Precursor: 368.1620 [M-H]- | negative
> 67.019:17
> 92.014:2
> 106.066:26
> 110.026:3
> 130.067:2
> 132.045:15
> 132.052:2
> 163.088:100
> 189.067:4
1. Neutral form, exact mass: 369.1689
2. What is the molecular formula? C20H23N3O4
3. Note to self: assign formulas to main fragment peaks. 189.067 C10H9N2O2-, 163.088 C9H11N2O-, 132.045 C8H6NO-, 110.026 C5H4NO2-, 106.066 C7H8N-, 67.019 C4H3O-
4. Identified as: 1-(furan-3-carbonyl)-N-[2-methyl-5-(methylcarbamoyl)phenyl]piperidine-4-carboxamide
5. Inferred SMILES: CNC(=O)c1ccc(C)c(NC(=O)C2CCN(C(=O)c3ccoc3)CC2)c1
6. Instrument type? Bruker timsTOF Pro 2
7. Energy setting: 60 eV
8. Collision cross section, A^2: 198.8
